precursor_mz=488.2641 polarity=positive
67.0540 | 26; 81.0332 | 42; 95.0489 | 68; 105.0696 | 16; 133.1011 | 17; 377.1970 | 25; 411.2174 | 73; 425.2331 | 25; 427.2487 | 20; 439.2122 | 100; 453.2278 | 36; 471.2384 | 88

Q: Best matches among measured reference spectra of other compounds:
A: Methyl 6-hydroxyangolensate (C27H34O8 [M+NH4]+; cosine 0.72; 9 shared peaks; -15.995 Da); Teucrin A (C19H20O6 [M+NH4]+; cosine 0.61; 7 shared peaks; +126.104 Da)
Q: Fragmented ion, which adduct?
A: [M+NH4]+
Q: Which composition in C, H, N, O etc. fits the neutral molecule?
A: C27H34O7
Q: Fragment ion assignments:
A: 471.2384 C27H35O7+; 439.2122 C26H31O6+; 411.2174 C25H31O5+; 95.0489 C6H7O+; 81.0332 C5H5O+
Q: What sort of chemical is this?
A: Triterpenoids
Q: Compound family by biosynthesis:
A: Terpenoids > Triterpenoids > Limonoids
Q: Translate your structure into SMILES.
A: C=C1C2CCC3(C)C(c4ccoc4)OC(=O)CC13OC1CC(=O)C(C)(C)C(CC(=O)OC)C12C
Q: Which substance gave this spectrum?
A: Methyl angolensate
Q: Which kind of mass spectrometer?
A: Orbitrap ID-X
Q: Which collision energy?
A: merged NCE 15/20/60
